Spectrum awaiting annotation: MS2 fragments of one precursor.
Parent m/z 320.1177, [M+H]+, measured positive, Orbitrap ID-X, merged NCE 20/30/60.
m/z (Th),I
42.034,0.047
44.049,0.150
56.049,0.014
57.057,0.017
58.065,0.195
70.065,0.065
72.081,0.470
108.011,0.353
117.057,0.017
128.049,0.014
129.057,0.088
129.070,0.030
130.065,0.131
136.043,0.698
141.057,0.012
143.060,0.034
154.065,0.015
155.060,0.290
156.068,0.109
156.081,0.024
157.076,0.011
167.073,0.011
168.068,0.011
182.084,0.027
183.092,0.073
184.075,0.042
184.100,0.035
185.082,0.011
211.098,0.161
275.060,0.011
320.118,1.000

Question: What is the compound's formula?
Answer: C14H17N5O2S
Question: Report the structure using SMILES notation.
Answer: CN(C)S(=O)(=O)CCn1cc(-c2ccc3[nH]ccc3c2)nn1
